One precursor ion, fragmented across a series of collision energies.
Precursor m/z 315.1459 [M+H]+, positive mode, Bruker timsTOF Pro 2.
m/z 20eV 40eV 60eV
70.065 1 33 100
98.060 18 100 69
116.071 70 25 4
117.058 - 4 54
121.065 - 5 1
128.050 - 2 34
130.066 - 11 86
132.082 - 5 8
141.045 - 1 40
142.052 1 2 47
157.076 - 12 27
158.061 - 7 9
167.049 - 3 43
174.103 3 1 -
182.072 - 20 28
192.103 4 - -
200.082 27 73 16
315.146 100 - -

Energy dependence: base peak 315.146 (C16H19N4O3+) at low CE -> 70.065 (C4H8N+) at high CE.
For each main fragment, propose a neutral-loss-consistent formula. 200.082 C11H10N3O+; 182.072 C11H8N3+; 157.076 C10H9N2+; 142.052 C9H6N2+; 141.045 C9H5N2+; 128.050 C9H6N+; 116.071 C5H10NO2+; 98.060 C5H8NO+. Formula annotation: C16H18N4O3. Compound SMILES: n1(C)cc(-c2ccccc2)c(NC(=O)N2CCC(C(=O)O)C2)n1.
